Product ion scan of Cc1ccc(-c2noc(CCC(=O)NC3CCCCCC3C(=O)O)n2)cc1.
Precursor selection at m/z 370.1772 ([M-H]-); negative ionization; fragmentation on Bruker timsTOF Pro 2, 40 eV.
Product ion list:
mz        I
95.0257   2.0
131.0618  2.5
139.0761  4.4
156.1031  100.0
172.0641  10.9
187.0872  2.5
213.0661  2.4
230.0939  6.0
CCS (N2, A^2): 198.6
